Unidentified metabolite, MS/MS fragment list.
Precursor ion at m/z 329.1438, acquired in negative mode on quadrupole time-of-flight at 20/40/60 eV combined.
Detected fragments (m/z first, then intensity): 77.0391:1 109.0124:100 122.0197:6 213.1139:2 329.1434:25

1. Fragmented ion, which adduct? [M-H]-
2. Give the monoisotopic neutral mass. 330.1514
3. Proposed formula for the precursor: C17H21N4OS-
4. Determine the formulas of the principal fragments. 122.0197 C7H6S-, 109.0124 C6H5S-
5. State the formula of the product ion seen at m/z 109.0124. C6H5S-
6. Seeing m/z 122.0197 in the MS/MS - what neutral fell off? C10H15N4O
7. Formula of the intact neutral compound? C17H22N4OS
8. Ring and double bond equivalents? 9
9. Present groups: amide; thioether; benzene ring
10. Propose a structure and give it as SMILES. CC(C)C(Sc1ccccc1)C(=O)NCc1nnc2n1CCC2
